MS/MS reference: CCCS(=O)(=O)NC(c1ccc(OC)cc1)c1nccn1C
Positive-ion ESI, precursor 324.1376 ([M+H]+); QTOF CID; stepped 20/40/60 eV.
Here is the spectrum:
strong (>30%): 201.103
medium (5-30%): 132.069 155.061 157.077 158.084 170.084 185.071 186.079
weak (<5%): 160.076 324.138
CCS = 174.2
